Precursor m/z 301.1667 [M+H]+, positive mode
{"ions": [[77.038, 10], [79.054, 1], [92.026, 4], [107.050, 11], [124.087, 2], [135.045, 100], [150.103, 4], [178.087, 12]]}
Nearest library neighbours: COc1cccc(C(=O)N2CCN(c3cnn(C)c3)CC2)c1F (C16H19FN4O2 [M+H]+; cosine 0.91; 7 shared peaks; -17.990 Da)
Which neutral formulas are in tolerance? C16H20N4O2 (+2.7 ppm), C12H26ClFN2O3 (-7.2 ppm), C13H26F2O3S (+7.8 ppm); 25 CHNOPSFCl formulas within 10 ppm
Deduce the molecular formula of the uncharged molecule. C16H20N4O2
Peak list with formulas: 178.087 C10H12NO2+, 150.103 C8H12N3+, 135.045 C8H7O2+, 107.050 C7H7O+, 77.038 C6H5+
Sum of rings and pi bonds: 9
Which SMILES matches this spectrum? COc1ccc(C(=O)NCCNc2nc(C)cnc2C)cc1
Which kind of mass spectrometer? Bruker timsTOF Pro 2
Which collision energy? 40 eV
CCS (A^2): 178.5
